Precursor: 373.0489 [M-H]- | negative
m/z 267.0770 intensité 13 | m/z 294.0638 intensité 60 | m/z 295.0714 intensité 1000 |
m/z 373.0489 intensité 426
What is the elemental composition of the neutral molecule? C17H14N2O6S. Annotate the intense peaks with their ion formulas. 295.0714 C16H11N2O4-; 294.0638 C16H10N2O4-. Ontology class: Benzopyrans / 1-benzopyrans. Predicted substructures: aniline nitrogen, sulfonamide, benzene ring. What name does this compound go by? Iguratimod. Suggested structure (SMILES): CS(=O)(=O)Nc1cc2occ(NC=O)c(=O)c2cc1Oc1ccccc1. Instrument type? Orbitrap ID-X. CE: NCE 20%.
